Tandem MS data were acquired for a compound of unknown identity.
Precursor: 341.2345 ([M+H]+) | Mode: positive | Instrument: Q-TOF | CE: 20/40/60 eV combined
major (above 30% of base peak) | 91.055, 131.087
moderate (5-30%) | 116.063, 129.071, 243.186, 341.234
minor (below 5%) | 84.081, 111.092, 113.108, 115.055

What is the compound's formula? C20H28N4O. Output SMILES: CCc1noc(C(C)N2CCN(CC(C)=Cc3ccccc3)CC2)n1. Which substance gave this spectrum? 1-[1-(3-ethyl-1,2,4-oxadiazol-5-yl)ethyl]-4-(2-methyl-3-phenylprop-2-en-1-yl)piperazine.
